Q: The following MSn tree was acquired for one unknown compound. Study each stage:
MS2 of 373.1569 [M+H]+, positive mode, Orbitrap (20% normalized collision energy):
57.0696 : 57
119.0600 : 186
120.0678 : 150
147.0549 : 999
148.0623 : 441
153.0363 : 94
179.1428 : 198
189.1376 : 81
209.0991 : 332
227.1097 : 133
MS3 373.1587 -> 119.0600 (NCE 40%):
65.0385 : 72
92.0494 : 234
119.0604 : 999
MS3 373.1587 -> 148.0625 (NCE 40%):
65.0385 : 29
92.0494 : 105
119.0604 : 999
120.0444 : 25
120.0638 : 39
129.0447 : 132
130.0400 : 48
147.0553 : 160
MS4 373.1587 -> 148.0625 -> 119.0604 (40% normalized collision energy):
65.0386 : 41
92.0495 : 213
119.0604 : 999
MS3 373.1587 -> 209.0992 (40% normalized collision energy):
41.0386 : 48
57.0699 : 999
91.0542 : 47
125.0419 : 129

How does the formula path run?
C20H25N2O3S+ -(C13H18O3S)-> C7H7N2+
C20H25N2O3S+ -(C12H17O2S)-> C8H8N2O+ -(CHO)-> C7H7N2+
C20H25N2O3S+ -(C8H8N2O2)-> C12H17OS+
Formula	C20H24N2O3S
Smiles	Cc1cc(C(C)(C)C)cc(C)c1S(=O)(=O)N1CC(=O)Nc2ccccc21
